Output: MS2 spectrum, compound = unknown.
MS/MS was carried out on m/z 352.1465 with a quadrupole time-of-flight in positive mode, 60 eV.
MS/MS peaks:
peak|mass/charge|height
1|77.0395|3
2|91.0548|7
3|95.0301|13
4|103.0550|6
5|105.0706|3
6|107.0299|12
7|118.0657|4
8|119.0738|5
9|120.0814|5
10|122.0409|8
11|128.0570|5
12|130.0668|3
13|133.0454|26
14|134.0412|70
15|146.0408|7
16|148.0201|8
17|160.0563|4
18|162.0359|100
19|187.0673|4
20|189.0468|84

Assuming [M+H]+, what neutral mass results? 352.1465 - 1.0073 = 351.1392 Da.
Accurate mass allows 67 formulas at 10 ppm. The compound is C20H18FN3O2 (+2.6 ppm, 13 rings plus double bonds).
Sub-formulas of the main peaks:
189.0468 C10H6FN2O+, loss of C10H13NO
146.0408 C9H5FN+, loss of C11H14N2O2
95.0301 C6H4F+, loss of C14H15N3O2
The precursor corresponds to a C20H18FN3O2 species with structure n1[nH]cc(C(=O)N2CCOC(c3ccccc3)C2)c1-c1ccc(F)cc1.
